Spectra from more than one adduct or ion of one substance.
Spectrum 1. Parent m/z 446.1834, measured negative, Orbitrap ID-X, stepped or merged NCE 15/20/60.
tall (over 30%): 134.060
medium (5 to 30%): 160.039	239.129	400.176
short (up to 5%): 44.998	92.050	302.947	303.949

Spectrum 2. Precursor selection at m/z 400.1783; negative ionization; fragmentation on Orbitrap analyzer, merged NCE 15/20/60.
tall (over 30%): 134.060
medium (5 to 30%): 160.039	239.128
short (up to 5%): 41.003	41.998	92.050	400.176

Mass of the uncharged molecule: 401.1852 from 446.1834 as [M+HCOO]-; 401.1856 from 400.1783 as [M-H]-.
Question: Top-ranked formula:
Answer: C23H23N5O2
Question: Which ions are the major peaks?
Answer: from the [M+HCOO]- precursor, 400.176 C23H22N5O2-
Question: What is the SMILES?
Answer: c1cc(NC(=O)Nc2cccc(-c3ccc(N4CCCC4)nn3)c2)cc(C(C)=O)c1
Question: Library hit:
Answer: 3-(3-ACETYLPHENYL)-1-{3-[6-(PYRROLIDIN-1-YL)PYRIDAZIN-3-YL]PHENYL}UREA
